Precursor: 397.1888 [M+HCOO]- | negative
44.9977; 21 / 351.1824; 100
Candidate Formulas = C20H24N4O2 (+1.9 ppm), C10H25FN10OS (-3.3 ppm), C17H28ClF3N2 (+3.7 ppm), C16H32O6S (-3.9 ppm); 20 CHNOPSFCl formulas within 5 ppm
Formula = C20H24N4O2
Fragments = 351.1824 C20H23N4O2-
Rdbe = 11
Groups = amide; benzene ring; pyrazole
Smiles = Cn1nc2c(c1CNC(=O)c1cccc(C(=O)NC3CC3)c1)CCCC2
Instrument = Orbitrap ID-X
Collision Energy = NCE 20%
